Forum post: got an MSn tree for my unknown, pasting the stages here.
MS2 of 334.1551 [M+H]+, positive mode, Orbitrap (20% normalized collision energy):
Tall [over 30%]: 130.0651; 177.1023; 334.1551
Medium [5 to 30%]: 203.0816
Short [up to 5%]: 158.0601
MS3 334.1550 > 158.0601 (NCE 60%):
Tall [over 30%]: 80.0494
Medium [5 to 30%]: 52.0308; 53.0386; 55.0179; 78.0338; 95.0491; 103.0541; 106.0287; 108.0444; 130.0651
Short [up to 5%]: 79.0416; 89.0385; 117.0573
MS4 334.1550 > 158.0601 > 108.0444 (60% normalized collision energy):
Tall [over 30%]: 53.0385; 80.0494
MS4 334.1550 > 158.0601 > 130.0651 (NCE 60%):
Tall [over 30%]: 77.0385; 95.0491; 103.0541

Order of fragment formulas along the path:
C20H20N3O2+ -(C10H12N2O)-> C10H8NO+ -(C4H2)-> C6H6NO+
C20H20N3O2+ -(C10H12N2O)-> C10H8NO+ -(CO)-> C9H8N+
- Which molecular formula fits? C20H19N3O2
- SMILES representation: CC(C)c1nc2cc(NC(=O)Cc3c[nH]c4ccccc34)ccc2o1
